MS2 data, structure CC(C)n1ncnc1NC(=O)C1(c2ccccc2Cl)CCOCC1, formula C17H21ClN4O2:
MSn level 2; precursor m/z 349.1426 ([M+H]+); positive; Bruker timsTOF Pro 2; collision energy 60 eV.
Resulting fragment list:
>30%: m/z 125.0157
5-30%: m/z 85.0515 / 89.0393 / 103.0547 / 115.0547 / 116.0623 / 128.0628 / 129.0702 / 130.0780 / 139.0314 / 141.0702 / 142.0781 / 151.0316
<5%: m/z 77.0394 / 99.0003 / 137.0153 / 138.9950 / 162.0234 / 165.0473
CCS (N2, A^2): 176.8
